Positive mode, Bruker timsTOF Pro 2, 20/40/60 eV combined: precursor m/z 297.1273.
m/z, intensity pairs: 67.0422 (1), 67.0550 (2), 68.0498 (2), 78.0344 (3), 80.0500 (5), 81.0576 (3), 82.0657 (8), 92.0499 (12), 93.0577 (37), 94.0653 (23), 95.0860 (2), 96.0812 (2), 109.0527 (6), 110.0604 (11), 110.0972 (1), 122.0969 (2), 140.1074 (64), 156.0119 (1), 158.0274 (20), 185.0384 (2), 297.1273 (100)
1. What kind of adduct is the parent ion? [M+H]+
2. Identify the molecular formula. C14H20N2O3S
3. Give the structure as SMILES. C1(C2CCN(S(=O)(=O)c3ccc(C)nc3)C2)CCOC1
